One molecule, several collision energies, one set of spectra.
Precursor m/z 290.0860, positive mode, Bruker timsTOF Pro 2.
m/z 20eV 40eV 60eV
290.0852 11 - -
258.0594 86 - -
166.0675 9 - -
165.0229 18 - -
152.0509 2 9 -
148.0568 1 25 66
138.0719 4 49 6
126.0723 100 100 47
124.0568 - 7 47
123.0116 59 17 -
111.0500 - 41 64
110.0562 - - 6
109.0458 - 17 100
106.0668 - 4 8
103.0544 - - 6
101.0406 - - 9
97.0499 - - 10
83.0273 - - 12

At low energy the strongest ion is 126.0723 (C7H9FN+), but at high energy 109.0458 (C7H6F+) outgrows it.
Fragmented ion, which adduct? [M+H]+
What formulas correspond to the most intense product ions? 258.0594 C11H13FNO3S+, 165.0229 C5H9O4S+, 148.0568 C9H7FN+, 138.0719 C8H9FN+, 126.0723 C7H9FN+, 124.0568 C7H7FN+, 123.0116 C3H7O3S+, 109.0458 C7H6F+
Which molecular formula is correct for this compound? C12H16FNO4S
Translate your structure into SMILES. COCCS(=O)(=O)CC(=O)Nc1cc(F)ccc1C
